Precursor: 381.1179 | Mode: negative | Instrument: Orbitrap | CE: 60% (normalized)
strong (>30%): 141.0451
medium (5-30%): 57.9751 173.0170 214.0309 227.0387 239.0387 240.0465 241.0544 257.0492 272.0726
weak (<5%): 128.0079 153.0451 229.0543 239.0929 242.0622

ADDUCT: [M-H]-
CANDIDATE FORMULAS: C17H17F3N4O3 (-0.3 ppm), C21H20FN2O2P (+1.4 ppm), C20H19FN4OS (-3.1 ppm), C15H22F3N2O4P (-4.6 ppm); 72 CHNOPSFCl formulas within 5 ppm
FORMULA: C20H19FN4OS
FRAGMENTS: 272.0726 C13H12N4OS-; 257.0492 C12H9N4OS-; 241.0544 C12H9N4S-; 239.0387 C12H7N4S-; 227.0387 C11H7N4S-
SMILES: c12ccccc1c(-c1nnc(SCc3ccccc3F)n1CCOC)c[nH]2
